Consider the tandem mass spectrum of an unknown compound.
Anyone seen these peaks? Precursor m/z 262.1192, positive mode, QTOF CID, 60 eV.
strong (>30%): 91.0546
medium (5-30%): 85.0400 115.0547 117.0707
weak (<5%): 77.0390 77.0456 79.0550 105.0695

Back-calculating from [M+H]+, 262.1192 - 1.0073 yields a neutral mass of 261.1119 Da.
Accurate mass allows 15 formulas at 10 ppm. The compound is C13H15N3O3 (+2.2 ppm, 8 rings plus double bonds).
Explaining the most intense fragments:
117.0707 C9H9+, loss of C4H7N3O3
115.0547 C9H7+, loss of C4H9N3O3
105.0695 C8H9+, loss of C5H7N3O3
91.0546 C7H7+, loss of C6H9N3O3; benzyl/tropylium
85.0400 C3H5N2O+, loss of C10H11NO2
Answer: C13H15N3O3, O=C(Nc1ccon1)NC(CO)Cc1ccccc1
